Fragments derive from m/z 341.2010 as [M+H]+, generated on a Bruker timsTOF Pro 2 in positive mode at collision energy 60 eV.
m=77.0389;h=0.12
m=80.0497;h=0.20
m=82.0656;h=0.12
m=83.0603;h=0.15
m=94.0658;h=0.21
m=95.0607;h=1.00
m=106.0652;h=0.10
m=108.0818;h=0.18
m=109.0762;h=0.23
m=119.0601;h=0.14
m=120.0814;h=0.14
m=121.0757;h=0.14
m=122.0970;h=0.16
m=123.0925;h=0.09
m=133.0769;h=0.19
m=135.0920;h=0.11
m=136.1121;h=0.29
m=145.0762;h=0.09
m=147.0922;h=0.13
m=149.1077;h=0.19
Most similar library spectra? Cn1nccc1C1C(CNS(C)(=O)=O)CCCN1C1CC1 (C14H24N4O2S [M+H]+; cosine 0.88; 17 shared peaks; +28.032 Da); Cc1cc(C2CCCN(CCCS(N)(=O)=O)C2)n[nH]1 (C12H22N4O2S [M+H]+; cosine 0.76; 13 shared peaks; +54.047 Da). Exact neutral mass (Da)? 340.1933. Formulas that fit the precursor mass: C24H24N2 (-0.7 ppm), C16H34ClO3P (+0.9 ppm), C16H28N4O2S (+1.3 ppm), C21H25FN2O (-4.0 ppm), C13H26F2N4O4 (+4.4 ppm); 33 CHNOPSFCl formulas within 10 ppm. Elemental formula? C16H28N4O2S. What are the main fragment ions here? 136.1121 C9H14N+; 109.0762 C6H9N2+; 95.0607 C5H7N2+. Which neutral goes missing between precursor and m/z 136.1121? C7H15N3O2S. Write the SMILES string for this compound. CCCS(=O)(=O)NCC1CCCN(C2CC2)C1c1ccnn1C.
